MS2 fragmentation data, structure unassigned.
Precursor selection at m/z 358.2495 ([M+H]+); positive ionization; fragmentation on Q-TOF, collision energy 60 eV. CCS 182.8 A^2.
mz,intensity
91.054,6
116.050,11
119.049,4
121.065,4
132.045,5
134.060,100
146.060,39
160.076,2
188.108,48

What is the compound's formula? C21H31N3O2
Resolved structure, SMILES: CCN(CC)C1CCN(C(=O)C(C(C)C)N2Cc3ccccc3C2=O)C1
